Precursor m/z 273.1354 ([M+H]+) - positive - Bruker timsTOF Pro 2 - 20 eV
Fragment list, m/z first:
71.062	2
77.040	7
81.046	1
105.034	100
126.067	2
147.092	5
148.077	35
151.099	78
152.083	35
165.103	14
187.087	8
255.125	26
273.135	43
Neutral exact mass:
272.1273
Q: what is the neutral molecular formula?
C14H16N4O2
Assign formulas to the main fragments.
255.125 C14H15N4O+; 152.083 C7H10N3O+; 151.099 C7H11N4+; 148.077 C9H10NO+; 105.034 C7H5O+
Which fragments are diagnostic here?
105.034 = benzoyl, 77.040 = phenyl
Please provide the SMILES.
O=C(Cn1cccn1)NCCNC(=O)c1ccccc1
What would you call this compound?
N-[2-(phenylformamido)ethyl]-2-(1H-pyrazol-1-yl)acetamide
